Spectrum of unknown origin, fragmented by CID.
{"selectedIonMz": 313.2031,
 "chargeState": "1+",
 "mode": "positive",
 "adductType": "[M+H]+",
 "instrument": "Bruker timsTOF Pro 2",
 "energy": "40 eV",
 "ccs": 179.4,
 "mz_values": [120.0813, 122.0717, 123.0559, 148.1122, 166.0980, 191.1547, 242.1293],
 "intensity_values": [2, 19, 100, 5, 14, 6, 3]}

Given [M+H]+, one obtains M = 313.2031 - 1.0073 = 312.1958 Da.
Of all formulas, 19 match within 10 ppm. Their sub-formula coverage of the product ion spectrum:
C15H25FN4O2 -1.1 ppm, 98%
C10H26ClFN8 +1.7 ppm, 82%
C18H24N4O +2.6 ppm, 100%
C15H28N4OS -8.2 ppm, 98%
Result: C18H24N4O (+2.6 ppm, RDBE 9). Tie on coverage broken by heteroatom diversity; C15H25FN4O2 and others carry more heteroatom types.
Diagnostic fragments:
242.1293 C14H16N3O+, loss of C4H9N
191.1547 C12H19N2+, loss of C6H6N2O
166.0980 C8H12N3O+, loss of C10H13N
148.1122 C10H14N+, loss of C8H11N3O
123.0559 C6H7N2O+, loss of C12H18N2
122.0717 C6H8N3+, loss of C12H17NO
Product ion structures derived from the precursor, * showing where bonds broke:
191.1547 *N1CCN(c2ccccc2)CC1CC
166.0980 *CCN(*)C(=O)c1n[nH]c(C)c1C
148.1122 *C(CC)CN(*)c1ccccc1
123.0559 *C(=O)c1n[nH]c(C)c1C
Record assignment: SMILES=CCC1CN(c2ccccc2)CCN1C(=O)c1n[nH]c(C)c1C; formula=C18H24N4O
